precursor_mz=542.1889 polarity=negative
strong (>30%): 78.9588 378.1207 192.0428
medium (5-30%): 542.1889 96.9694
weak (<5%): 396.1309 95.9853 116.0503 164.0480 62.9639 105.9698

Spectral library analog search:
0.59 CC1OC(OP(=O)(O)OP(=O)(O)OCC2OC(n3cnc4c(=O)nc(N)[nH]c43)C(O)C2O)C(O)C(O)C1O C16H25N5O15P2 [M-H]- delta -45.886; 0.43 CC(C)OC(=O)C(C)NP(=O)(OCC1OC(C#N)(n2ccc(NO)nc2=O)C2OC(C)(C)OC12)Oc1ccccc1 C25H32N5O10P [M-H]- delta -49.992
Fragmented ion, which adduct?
[M-H]-
Neutral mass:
543.1982
Suggest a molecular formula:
C23H34N3O10P
Diagnostic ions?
96.9694 = dihydrogen phosphate; 78.9588 = metaphosphate
Best-matching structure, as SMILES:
CC(C)CC(NP(=O)(O)OC1OC(C)C(O)C(O)C1O)C(=O)NC(Cc1c[nH]c2ccccc12)C(=O)O
Any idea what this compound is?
phosphoramidon
Instrument:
Orbitrap ID-X, MSn scans merged into one pseudo-MS2
Collision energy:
merged NCE 20/30/40/60
